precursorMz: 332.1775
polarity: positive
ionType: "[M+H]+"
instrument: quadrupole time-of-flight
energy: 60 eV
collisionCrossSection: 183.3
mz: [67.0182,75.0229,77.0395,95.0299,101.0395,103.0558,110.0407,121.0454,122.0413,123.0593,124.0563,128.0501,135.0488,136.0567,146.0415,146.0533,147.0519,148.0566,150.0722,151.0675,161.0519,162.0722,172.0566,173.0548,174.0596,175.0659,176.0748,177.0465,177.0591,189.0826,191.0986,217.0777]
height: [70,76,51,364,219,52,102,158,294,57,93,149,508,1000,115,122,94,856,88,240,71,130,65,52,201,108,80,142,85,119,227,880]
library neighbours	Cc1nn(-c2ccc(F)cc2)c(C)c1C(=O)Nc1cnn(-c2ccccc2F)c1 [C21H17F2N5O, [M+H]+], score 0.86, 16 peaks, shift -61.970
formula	C18H22FN3O2
smiles	Cc1nn(-c2ccc(F)cc2)c(C)c1C(=O)NCC1CCCOC1
